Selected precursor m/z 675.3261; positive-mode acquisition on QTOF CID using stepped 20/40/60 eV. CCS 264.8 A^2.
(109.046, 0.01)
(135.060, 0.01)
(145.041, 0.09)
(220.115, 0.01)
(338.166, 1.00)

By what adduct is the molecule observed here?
[2M+H]+
Mass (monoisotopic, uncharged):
337.1590
Best-fit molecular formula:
C20H20FN3O
Structure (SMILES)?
O=C(c1cccc2[nH]ncc12)N1CCC(Cc2cccc(F)c2)CC1
Chemical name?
4-{4-[(3-fluorophenyl)methyl]piperidine-1-carbonyl}-1H-indazole
